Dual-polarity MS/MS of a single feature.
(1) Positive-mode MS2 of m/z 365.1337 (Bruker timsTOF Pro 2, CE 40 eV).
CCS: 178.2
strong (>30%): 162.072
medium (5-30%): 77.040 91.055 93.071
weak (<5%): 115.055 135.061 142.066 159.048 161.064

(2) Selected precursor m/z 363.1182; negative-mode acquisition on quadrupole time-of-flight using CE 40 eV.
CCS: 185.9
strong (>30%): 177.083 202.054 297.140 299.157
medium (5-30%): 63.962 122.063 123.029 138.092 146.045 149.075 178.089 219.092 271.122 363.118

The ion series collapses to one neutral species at 364.1264 from 365.1337 as [M+H]+, 364.1255 from 363.1182 as [M-H]-.
{"formula": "C18H21FN2O3S", "fragments": "from the [M+H]+ precursor, 162.072 C10H9FN+", "smiles": "O=C(NCCc1c[nH]c2cc(F)ccc12)C1CC12CCS(=O)(=O)CC2"}
